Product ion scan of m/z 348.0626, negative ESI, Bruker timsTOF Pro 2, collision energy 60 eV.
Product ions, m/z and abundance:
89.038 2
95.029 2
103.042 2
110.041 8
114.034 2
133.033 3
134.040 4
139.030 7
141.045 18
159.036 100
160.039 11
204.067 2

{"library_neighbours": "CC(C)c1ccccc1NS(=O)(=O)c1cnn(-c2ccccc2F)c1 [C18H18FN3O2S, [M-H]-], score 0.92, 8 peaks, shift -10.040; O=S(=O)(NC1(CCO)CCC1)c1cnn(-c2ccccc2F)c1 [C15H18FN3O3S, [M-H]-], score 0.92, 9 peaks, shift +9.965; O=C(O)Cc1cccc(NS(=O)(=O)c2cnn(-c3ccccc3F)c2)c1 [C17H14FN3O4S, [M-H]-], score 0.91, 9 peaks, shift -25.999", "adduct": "[M-H]-", "candidate_formulas": "C16H13F2N3O2S (+0.6 ppm), C11H11N9O3S (-1.9 ppm), C12H13F2N3O7 (-6.5 ppm); 107 CHNOPSFCl formulas within 10 ppm", "formula": "C16H13F2N3O2S", "precursor_ion": "C16H12F2N3O2S-", "fragments": "159.036 C9H4FN2-; 141.045 C9H5N2-; 139.030 C9H3N2-; 110.041 C6H5FN-", "rdbe": "11", "smiles": "Cc1ccc(F)c(NS(=O)(=O)c2cnn(-c3ccccc3F)c2)c1", "name": "N-(2-fluoro-5-methylphenyl)-1-(2-fluorophenyl)-1H-pyrazole-4-sulfonamide"}
